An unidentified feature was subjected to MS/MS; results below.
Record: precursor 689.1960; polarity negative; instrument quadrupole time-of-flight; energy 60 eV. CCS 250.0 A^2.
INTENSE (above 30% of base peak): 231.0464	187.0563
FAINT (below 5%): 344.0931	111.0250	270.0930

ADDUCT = [2M-H]-
FORMULA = C18H16FNO5
SMILES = O=C(O)C1COCCN1C(=O)c1ccc(Oc2cccc(F)c2)cc1
